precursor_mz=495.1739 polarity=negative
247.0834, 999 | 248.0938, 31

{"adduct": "[2M-H]-", "formula": "C11H12N4O3", "fragments": "247.0834 C11H11N4O3-", "instrument": "Bruker timsTOF Pro 2", "collision_energy": "20 eV", "ccs": "213.8"}
